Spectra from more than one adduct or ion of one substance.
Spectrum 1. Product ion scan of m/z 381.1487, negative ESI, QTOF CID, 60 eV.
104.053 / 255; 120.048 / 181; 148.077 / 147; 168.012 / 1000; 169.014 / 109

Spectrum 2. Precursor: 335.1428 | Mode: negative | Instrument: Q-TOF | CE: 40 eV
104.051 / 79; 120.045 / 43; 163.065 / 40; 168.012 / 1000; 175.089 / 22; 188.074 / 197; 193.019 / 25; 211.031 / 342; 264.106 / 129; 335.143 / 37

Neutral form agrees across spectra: 336.1505 from 381.1487 as [M+HCOO]-; 336.1501 from 335.1428 as [M-H]-.
- Identify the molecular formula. C17H24N2O3S
- Product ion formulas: from the [M-H]- precursor, 264.106 C14H18NO2S-; 188.074 C8H14NO2S-; 168.012 C7H6NO2S-; 104.051 C7H6N-
- Structure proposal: CC(=O)NCc1ccc(S(=O)(=O)N2CC3(CCCCC3)C2)cc1
- State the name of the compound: N-[(4-{2-azaspiro[3.5]nonane-2-sulfonyl}phenyl)methyl]acetamide
